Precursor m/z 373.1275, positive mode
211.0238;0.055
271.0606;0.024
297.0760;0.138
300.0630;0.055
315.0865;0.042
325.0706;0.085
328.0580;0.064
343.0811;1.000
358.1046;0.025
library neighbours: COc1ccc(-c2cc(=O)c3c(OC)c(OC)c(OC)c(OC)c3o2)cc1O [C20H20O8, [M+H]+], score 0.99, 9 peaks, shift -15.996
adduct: [M+H]+
neutral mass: 372.1209
candidate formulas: C11H17ClF4N8 (+0.4 ppm), C16H24F4OS2 (-0.7 ppm), C20H20O7 (-1.8 ppm), C9H13F5N10O (+2.2 ppm), C21H24O2S2 (-4.2 ppm); 65 CHNOPSFCl formulas within 5 ppm
formula: C20H20O7
np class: Shikimates and Phenylpropanoids > Flavonoids > Flavones
groups: methoxy, benzene ring
smiles: COc1ccc(-c2cc(=O)c3c(OC)c(OC)c(OC)c(OC)c3o2)cc1
name: Tangeretin
instrument: Orbitrap ID-X
collision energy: NCE 45%
